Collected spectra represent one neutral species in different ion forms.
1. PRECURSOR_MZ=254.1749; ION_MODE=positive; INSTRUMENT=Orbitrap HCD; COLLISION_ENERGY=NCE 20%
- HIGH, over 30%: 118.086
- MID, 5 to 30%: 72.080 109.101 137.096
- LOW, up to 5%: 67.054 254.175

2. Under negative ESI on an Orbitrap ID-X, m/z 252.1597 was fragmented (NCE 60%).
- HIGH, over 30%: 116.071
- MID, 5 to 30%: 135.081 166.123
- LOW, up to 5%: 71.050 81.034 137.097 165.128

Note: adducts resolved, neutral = 253.1676 from 254.1749 as [M+H]+, 253.1670 from 252.1597 as [M-H]-.
Predicted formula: C14H23NO3. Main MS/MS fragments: from the [M-H]- precursor, 166.123 C10H16NO-; 135.081 C9H11O-; 116.071 C5H10NO2-. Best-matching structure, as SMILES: CCC(C(=O)O)N(C)C(=O)CC1CC2CCC1C2.
